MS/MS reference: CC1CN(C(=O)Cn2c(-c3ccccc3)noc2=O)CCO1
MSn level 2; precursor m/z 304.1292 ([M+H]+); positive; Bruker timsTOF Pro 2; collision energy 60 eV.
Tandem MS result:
+++ [> 30 %]: 77.039 [C6H5+]
++ [5–30 %]: 81.033 [C5H5O+], 84.081 [C5H10N+], 92.049 [C6H6N+], 114.092 [C6H12NO+], 127.035, 129.050, 131.061 [C8H7N2+], 150.054
+ [≤ 5 %]: 70.065 [C4H8N+]
